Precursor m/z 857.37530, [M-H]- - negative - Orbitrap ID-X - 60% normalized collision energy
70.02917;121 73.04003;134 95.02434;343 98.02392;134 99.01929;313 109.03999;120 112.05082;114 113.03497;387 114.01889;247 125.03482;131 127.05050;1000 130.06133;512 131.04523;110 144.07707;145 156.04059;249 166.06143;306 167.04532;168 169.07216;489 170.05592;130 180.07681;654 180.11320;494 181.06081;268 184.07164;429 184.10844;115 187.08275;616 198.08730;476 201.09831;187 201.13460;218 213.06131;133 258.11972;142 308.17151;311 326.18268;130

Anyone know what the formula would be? C33H54N12O15
Which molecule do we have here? Nonathymulin
Annotated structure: CC(NC(=O)C1CCC(=O)N1)C(=O)NC(CCCCN)C(=O)NC(CO)C(=O)NC(CCC(N)=O)C(=O)NCC(=O)NCC(=O)NC(CO)C(=O)NC(CC(N)=O)C(=O)O
